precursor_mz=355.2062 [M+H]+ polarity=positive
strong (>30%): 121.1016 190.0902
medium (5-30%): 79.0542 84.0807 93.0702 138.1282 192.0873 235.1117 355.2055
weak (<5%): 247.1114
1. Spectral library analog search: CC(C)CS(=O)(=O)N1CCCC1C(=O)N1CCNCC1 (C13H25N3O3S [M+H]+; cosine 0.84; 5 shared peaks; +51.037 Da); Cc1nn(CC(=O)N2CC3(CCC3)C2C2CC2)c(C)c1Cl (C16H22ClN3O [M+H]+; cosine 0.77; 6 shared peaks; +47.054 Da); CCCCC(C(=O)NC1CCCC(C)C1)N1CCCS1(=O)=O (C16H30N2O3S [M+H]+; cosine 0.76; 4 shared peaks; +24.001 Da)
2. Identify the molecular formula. C18H30N2O3S
3. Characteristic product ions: 84.0807 = tetrahydropyridinium (piperidine type)
4. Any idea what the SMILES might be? CCCS(=O)(=O)N1CCCCC1C(=O)N1CC2(CCC2)C1C1CC1
5. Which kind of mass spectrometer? Bruker timsTOF Pro 2
6. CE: 20 eV
7. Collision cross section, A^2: 182.3
